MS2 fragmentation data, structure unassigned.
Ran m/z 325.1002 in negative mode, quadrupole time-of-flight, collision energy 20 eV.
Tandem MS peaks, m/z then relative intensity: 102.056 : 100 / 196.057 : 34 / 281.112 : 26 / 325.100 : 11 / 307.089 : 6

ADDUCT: [M-H]-
FORMULA: C15H16F2N2O4
GROUPS: carboxylic acid; amide; lactam; benzene ring; aryl fluoride
SMILES: CC(C(=O)O)N(C)C(=O)C1CCN(c2cc(F)cc(F)c2)C1=O
